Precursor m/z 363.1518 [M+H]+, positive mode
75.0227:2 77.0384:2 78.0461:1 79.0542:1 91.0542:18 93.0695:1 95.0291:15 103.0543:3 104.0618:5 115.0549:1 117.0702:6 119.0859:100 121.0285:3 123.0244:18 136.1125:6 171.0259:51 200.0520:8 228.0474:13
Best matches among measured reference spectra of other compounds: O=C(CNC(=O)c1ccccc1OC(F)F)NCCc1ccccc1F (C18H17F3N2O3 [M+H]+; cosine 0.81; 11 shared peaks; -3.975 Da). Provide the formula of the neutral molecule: C19H20F2N2O3. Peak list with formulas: 228.0474 C10H8F2NO3+, 200.0520 C9H8F2NO2+, 171.0259 C8H5F2O2+, 123.0244 C7H4FO+, 119.0859 C9H11+, 117.0702 C9H9+, 95.0291 C6H4F+, 91.0542 C7H7+. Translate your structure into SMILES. CCc1ccc(CNC(=O)CNC(=O)c2ccccc2OC(F)F)cc1. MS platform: Bruker timsTOF Pro 2. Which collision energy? stepped 20/40/60 eV. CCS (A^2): 190.6.
